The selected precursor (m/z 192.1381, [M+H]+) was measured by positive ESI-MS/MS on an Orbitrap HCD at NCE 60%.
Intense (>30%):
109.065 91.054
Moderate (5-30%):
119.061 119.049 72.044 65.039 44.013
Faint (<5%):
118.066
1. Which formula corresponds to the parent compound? C12H17NO
2. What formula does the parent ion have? C12H18NO+
3. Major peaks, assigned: 119.049 C8H7O+; 91.054 C7H7+; 72.044 C3H6NO+
4. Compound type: Benzenoids > Benzene and substituted derivatives > Toluenes
5. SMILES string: CCN(CC)C(=O)c1cccc(C)c1
6. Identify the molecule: Diethyltoluamide
